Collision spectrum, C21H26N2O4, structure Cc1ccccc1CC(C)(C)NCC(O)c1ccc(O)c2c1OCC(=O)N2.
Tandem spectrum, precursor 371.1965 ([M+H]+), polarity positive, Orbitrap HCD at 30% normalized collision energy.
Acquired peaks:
105.0700 15 C8H9+
147.1170 5 C11H15+
162.0553 3 C9H8NO2+
190.0502 18 C10H8NO3+
207.0768 100 C10H11N2O3+
